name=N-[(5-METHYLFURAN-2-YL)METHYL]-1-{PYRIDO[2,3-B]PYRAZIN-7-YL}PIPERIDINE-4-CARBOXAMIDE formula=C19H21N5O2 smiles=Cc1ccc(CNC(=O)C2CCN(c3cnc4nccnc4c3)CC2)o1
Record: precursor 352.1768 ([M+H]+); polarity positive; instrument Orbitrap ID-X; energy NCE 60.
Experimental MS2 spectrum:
abundant, above 30% of base peak	95.049
less abundant, 5-30%	159.067 213.114
low abundance, below 5%	43.018
